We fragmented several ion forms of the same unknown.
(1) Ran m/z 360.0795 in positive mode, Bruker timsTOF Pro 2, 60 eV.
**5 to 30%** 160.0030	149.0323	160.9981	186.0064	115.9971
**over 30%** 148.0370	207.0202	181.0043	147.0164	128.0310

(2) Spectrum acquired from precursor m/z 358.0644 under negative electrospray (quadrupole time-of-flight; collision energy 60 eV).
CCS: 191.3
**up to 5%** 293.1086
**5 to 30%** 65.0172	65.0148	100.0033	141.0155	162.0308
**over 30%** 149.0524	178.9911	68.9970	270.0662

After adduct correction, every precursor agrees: 359.0722 from 360.0795 as [M+H]+; 359.0717 from 358.0644 as [M-H]-.
Q: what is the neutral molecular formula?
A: C15H13F4N3OS
Q: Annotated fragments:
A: from the [M-H]- precursor, 68.9970 CF3-
Q: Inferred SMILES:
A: Cc1ccc(NC(=O)C(C)Sc2nccc(C(F)(F)F)n2)cc1F
